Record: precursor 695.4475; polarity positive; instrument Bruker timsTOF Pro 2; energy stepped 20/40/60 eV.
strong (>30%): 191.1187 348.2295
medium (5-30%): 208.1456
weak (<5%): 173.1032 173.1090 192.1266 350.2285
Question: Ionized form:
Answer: [2M+H]+
Question: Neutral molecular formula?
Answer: C19H29N3O3
Question: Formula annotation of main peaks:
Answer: 348.2295 C19H30N3O3+, 208.1456 C11H18N3O+, 191.1187 C11H15N2O+, 173.1090 C11H13N2+
Question: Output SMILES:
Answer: Cn1cc(C(=O)NC2CCOC3(CCOC3)C2)c(C2CCCCC2)n1
